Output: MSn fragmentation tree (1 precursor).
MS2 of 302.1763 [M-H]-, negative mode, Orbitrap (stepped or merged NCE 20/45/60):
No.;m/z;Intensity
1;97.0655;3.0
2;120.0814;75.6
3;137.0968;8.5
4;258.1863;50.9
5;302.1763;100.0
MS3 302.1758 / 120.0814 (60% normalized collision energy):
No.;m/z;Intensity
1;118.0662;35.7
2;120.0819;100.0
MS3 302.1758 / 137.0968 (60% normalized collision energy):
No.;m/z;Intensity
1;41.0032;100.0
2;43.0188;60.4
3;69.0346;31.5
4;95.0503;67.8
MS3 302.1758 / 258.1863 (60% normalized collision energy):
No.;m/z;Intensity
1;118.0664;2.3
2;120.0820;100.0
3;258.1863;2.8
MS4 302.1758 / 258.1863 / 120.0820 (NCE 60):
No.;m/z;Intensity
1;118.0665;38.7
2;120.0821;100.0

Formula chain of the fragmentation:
C18H24NO3-, minus C10H14O3 gives C8H10N-
C18H24NO3-, minus C9H11NO2 gives C9H13O-
C18H24NO3-, minus CO2 gives C17H24NO-, minus C9H14O gives C8H10N-
Composition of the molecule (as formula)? C18H25NO3. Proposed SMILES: N(C(=O)C1CCC(C)(C(=O)O)C1(C)C)c1ccc(C)c(C)c1.
